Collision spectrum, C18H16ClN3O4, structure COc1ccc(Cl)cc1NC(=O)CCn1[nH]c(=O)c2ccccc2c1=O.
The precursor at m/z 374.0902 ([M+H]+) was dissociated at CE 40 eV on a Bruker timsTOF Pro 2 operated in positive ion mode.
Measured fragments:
mz,intensity
130.030,12
148.040,5
158.038,2
163.051,73
175.051,100
194.037,2
217.061,11
CCS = 189.7
